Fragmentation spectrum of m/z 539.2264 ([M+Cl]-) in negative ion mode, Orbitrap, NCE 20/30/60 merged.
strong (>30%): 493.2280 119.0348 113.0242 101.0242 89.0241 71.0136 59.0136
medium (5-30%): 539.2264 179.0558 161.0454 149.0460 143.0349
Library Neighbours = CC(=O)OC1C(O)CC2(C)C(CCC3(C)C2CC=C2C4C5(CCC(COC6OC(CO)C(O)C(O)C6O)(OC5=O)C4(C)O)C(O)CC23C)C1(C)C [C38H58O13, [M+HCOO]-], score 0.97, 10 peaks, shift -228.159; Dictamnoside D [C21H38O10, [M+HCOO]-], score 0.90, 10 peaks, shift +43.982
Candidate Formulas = C24H40O11 (-0.1 ppm), C29H36N4O2S (+2.2 ppm), C25H36N4O7 (-2.8 ppm), C18H42ClN6O6P (-4.4 ppm); 106 CHNOPSFCl formulas within 5 ppm
Formula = C24H40O11
Precursor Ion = C24H40ClO11-
Np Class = Terpenoids > Apocarotenoids
Name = 2-Cyclohexen-1-one, 3,5,5-trimethyl-4-(3-((6-O-beta-D-xylopyranosyl-beta-D-glucopyranosyl)oxy)butyl)-
Smiles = C1(OCC2OC(OC(C)CCC3C(C)=CC(=O)CC3(C)C)C(O)C(O)C2O)OCC(O)C(O)C1O
Main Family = Celastraceae
